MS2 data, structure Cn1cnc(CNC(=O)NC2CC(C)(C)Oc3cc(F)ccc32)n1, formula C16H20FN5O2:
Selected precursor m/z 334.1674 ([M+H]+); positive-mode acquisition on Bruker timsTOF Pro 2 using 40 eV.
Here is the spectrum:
above 30% of base peak: 179.0875. 5-30%: 96.0564 109.0457 113.0831 125.0407 137.0409 151.0565. below 5%: 123.0616 139.0579 151.0925 164.0642.
